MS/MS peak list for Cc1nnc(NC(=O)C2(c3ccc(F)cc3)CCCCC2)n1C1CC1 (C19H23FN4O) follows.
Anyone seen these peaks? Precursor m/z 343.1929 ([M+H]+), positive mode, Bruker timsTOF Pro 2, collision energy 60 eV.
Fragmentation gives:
{"masses": [83.0295,109.0457,135.0614,139.0987],
 "heights": [5,100,4,3]}
CCS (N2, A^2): 179.7
